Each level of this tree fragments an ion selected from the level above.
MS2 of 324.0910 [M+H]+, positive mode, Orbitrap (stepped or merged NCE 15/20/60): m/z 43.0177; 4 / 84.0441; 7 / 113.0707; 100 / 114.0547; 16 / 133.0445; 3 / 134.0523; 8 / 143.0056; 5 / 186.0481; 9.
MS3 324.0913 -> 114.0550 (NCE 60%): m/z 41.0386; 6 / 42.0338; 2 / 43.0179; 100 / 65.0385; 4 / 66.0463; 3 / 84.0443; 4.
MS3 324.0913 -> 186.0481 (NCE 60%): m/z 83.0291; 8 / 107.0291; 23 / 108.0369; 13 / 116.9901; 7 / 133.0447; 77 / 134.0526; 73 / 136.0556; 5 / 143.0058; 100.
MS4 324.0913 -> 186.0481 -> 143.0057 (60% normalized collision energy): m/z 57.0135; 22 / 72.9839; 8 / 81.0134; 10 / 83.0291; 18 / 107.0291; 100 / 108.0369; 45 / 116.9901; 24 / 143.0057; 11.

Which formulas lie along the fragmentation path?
C15H16ClFN3O2+ -(C6H6N2O2)-> C9H10ClFN+ -(C2H5N)-> C7H5ClF+
Q: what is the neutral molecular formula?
C15H15ClFN3O2
Enter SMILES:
Cc1cc(CNC(=O)NC2CC2c2ccc(Cl)c(F)c2)no1
